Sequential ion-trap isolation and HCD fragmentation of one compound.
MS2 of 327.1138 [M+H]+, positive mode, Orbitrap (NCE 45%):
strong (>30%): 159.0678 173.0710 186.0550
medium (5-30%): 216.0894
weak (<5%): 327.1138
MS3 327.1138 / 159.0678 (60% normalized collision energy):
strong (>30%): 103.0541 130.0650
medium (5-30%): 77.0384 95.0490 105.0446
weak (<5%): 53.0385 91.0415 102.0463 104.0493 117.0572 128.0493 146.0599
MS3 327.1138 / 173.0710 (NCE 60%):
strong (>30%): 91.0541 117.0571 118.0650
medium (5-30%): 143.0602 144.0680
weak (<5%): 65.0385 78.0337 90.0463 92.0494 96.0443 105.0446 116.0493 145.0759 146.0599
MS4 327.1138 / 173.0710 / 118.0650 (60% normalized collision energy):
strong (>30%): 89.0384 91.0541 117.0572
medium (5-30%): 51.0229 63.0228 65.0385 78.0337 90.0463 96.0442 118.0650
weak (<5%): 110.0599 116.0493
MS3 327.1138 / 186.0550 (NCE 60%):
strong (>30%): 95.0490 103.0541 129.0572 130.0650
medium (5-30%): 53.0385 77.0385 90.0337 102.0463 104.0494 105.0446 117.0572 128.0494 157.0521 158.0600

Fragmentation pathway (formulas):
C18H16FN2O3+, minus C8H7FNO2 gives C10H9NO+
C18H16FN2O3+, minus C8H7FO2 gives C10H9N2O+, minus C2HNO gives C8H8N+
C18H16FN2O3+, minus C7H8FNO gives C11H8NO2+
formula: C18H15FN2O3
smiles: c1cc(OCC(=O)NCc2ccnc(-c3ccco3)c2)ccc1F
